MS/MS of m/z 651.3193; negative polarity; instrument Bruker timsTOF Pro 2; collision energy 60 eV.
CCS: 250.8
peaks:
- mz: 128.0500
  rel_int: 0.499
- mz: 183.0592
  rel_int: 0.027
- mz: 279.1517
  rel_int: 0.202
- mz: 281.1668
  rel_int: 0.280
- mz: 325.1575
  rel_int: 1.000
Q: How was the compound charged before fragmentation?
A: [2M-H]-
Q: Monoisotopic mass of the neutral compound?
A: 326.1630
Q: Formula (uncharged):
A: C19H22N2O3
Q: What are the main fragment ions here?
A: 325.1575 C19H21N2O3-; 281.1668 C18H21N2O-; 279.1517 C18H19N2O-; 128.0500 C9H6N-
Q: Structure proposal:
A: CC(C)(C(=O)O)C1CCCN(C(=O)c2cccc3cnccc23)C1
